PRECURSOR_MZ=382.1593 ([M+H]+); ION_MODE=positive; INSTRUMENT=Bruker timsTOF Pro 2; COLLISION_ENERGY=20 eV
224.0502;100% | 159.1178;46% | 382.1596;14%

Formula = C21H23N3O2S
Fragments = 159.1178 C12H15+
Rdbe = 12
Groups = sulfone, benzene ring, pyrimidine
Smiles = N(c1ncnc2ccc(S(C)(=O)=O)cc12)C(C)c1ccc2c(c1)CCCC2
Name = 6-methanesulfonyl-N-[1-(5,6,7,8-tetrahydronaphthalen-2-yl)ethyl]quinazolin-4-amine
